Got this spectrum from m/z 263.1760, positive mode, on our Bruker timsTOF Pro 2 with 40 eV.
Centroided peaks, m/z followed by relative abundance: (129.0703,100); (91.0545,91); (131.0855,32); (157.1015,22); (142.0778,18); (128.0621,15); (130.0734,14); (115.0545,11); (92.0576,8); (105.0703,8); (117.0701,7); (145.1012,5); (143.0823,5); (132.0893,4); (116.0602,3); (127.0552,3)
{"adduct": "[M+H]+", "neutral_mass": "262.1681", "candidate_formulas": "C15H22N2O2 (+2.3 ppm), C14H27ClO2 (-4.7 ppm), C8H19FN8O (+8.2 ppm); 7 CHNOPSFCl formulas within 10 ppm", "formula": "C15H22N2O2", "groups": "amide; primary amine; benzene ring", "smiles": "CC(N)C(=O)NCC1(c2ccccc2)CCOCC1"}
